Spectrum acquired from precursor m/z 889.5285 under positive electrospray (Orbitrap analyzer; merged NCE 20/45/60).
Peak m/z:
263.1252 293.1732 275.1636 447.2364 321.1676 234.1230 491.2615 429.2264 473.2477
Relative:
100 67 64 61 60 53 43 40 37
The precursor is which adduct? [M+Na]+
Neutral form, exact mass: 866.5392
Give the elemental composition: C47H78O14
What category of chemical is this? Fatty Acyls / Fatty acids and conjugates
Biosynthetic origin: Polyketides > Polyethers > Polyether ionophores
Best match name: Dianemycin
Structural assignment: COC1CCC(OC2CC(C3(C)CCC4(CC(O)C(C)C(C(C)C=C(C)C(=O)C(C)CC(C)C(=O)O)O4)O3)OC3(OC(C4OC(O)(CO)C(C)CC4C)CC3C)C2C)OC1C
Typical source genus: Streptomyces
